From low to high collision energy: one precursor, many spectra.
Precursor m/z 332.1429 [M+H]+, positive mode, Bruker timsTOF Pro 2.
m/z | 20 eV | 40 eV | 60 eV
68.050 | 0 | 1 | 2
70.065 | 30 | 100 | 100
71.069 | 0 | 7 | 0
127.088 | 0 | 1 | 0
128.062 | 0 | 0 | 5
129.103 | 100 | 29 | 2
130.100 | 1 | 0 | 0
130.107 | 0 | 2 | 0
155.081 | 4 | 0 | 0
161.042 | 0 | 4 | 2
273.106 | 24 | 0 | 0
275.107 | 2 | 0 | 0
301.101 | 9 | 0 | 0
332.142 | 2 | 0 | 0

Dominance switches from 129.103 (C6H13N2O+) to 70.065 (C4H8N+) across the collision energy range.
1. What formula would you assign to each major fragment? 273.106 C15H17N2OS+; 129.103 C6H13N2O+; 70.065 C4H8N+
2. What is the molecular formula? C17H21N3O2S
3. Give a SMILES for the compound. CNC(=O)C1CCCN1C(=O)NCCc1csc2ccccc12
